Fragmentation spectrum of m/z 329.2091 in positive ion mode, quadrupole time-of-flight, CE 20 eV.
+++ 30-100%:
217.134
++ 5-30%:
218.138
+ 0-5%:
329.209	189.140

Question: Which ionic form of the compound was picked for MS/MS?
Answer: [M+H]+
Question: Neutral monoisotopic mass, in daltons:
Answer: 328.2012
Question: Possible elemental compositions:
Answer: C14H25FN6O2 (-1.5 ppm), C17H24N6O (+2.0 ppm), C16H28F4O2 (-2.2 ppm), C17H32N2S2 (+3.5 ppm); 25 CHNOPSFCl formulas within 10 ppm
Question: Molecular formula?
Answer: C17H24N6O
Question: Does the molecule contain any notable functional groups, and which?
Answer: lactam, tertiary amine, benzene ring
Question: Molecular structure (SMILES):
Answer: CCCn1nnnc1CN(CC)C1CCN(c2ccccc2)C1=O
Question: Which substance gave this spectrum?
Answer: 3-{ethyl[(1-propyl-1H-1,2,3,4-tetrazol-5-yl)methyl]amino}-1-phenylpyrrolidin-2-one
